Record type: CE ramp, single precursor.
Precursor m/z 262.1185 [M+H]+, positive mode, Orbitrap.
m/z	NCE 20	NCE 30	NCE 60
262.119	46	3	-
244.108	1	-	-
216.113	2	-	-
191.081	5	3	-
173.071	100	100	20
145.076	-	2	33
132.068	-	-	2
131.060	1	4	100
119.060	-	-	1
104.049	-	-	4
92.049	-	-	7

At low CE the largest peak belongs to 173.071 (C10H9N2O+); by high CE, 131.060 (C8H7N2+) is largest.
FRAGMENTS: 173.071 C10H9N2O+, 145.076 C9H9N2+, 131.060 C8H7N2+
FORMULA: C13H15N3O3
SMILES: CC(NC(=O)CCc1nc2ccccc2[nH]1)C(=O)O
